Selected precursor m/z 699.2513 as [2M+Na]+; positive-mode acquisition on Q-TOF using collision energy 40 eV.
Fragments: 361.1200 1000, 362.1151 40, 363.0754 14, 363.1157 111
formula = C16H22N2O4S
